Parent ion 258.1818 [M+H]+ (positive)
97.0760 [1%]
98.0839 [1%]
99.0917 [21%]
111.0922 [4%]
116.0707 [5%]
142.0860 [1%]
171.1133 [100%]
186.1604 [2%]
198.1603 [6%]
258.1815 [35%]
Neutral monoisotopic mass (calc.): 257.1739. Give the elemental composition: C12H23N3O3. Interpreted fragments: 198.1603 C10H20N3O+; 171.1133 C8H15N2O2+; 99.0917 C5H11N2+. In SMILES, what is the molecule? COCC(=O)N1CCN(CC(=O)NC(C)C)CC1. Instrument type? Bruker timsTOF Pro 2. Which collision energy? 20 eV. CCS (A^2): 165.3.
